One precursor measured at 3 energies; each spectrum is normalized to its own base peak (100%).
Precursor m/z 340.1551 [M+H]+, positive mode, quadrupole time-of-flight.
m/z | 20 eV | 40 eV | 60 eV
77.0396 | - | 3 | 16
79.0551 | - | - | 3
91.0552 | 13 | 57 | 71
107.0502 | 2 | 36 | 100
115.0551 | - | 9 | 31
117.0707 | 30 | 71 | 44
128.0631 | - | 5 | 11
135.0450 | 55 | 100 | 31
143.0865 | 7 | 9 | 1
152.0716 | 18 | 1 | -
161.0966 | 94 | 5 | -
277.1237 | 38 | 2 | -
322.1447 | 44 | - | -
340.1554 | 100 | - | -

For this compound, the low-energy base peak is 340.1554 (C20H22NO4+) and the high-energy base peak is 107.0502 (C7H7O+).
FRAGMENTS: 322.1447 C20H20NO3+; 277.1237 C19H17O2+; 161.0966 C11H13O+; 152.0716 C8H10NO2+; 135.0450 C8H7O2+; 128.0631 C10H8+; 117.0707 C9H9+; 115.0551 C9H7+
FORMULA: C20H21NO4
SMILES: O=C(O)c1ccc(CNC(=O)C2CCC(Cc3ccccc3)O2)cc1
